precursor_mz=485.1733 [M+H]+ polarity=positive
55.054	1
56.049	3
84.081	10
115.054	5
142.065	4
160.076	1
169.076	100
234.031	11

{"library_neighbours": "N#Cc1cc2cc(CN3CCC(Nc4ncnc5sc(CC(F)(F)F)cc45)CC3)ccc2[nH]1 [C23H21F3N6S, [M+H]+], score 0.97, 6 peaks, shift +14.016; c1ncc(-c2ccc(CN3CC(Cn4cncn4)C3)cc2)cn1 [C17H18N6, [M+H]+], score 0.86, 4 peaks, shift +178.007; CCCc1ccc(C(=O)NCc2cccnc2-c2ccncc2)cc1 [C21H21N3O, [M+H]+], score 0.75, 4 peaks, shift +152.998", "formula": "C24H23F3N6S", "fragments": "234.031 C8H7F3N3S+; 169.076 C11H9N2+; 142.065 C10H8N+; 115.054 C9H7+; 84.081 C5H10N+", "diagnostic_ions": "84.081 = tetrahydropyridinium (piperidine type)", "rdbe": "15", "smiles": "Cc1c(CN2CCC(Nc3ncnc4sc(CC(F)(F)F)cc34)CC2)ccc2[nH]c(C#N)cc12", "instrument": "Orbitrap ID-X", "collision_energy": "NCE 60%"}
